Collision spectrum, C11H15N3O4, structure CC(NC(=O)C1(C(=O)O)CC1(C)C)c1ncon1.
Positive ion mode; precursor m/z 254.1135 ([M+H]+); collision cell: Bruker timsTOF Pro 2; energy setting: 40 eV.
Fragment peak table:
dominant (above 30% of base peak): 67.0553, 95.0496 | intermediate (5-30%): 65.0396, 85.0657, 97.0406, 97.0653, 110.0972, 113.0601, 123.0447, 138.0918 | minor (below 5%): 69.0711, 71.0506
Collision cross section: 154.7
